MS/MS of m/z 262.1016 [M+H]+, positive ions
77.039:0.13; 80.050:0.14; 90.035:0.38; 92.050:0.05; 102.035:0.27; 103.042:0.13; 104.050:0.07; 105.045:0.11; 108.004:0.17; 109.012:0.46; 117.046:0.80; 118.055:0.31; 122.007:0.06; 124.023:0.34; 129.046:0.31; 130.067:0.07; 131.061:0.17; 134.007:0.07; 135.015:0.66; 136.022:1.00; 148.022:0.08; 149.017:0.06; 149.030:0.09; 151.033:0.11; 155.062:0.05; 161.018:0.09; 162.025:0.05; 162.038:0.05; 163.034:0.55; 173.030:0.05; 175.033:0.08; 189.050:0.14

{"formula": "C13H15N3OS", "diagnostic_ions": "77.039 = phenyl", "smiles": "NC(=O)C1CCCN(c2snc3ccccc23)C1", "instrument": "Bruker timsTOF Pro 2", "collision_energy": "60 eV", "ccs": "154.0"}
